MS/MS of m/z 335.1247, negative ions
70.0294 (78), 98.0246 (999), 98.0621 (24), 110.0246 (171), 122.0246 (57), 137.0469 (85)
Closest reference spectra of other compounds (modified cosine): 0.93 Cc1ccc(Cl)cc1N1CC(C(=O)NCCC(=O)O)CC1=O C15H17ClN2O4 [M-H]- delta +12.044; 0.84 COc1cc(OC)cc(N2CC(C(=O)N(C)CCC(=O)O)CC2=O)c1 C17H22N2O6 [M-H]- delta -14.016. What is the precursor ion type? [M-H]-. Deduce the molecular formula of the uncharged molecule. C16H20N2O6. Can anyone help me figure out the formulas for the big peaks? 122.0246 C6H4NO2-, 110.0246 C5H4NO2-, 98.0246 C4H4NO2-, 70.0294 C3H4NO-. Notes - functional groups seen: carboxylic acid, amide, lactam, methoxy, benzene ring. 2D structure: COc1cc(OC)cc(N2CC(C(=O)NCCC(=O)O)CC2=O)c1. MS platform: Bruker timsTOF Pro 2. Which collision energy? 60 eV. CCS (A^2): 188.6.
